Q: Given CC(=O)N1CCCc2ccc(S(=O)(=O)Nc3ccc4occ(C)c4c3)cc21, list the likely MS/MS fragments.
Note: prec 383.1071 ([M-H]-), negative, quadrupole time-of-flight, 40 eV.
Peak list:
Tall (over 30%): [131.074, 146.061, 195.036, 341.097, 383.108]
Medium (5 to 30%): [194.028, 277.135, 319.146]
CCS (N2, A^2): 190.9
